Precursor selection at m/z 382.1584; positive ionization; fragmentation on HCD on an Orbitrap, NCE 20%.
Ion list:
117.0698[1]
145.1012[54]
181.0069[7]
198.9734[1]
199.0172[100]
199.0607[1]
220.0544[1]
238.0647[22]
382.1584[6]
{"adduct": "[M+H]+", "neutral_mass": "381.1511", "formula": "C21H23N3O2S", "rdbe": "12", "smiles": "c1nc2n(c(=O)c1C(=O)N(C1CC1)C1CC(c3ccccc3C)C1)CCS2", "name": "N-cyclopropyl-N-[3-(2-methylphenyl)cyclobutyl]-5-oxo-2H,3H,5H-[1,3]thiazolo[3,2-a]pyrimidine-6-carboxamide"}
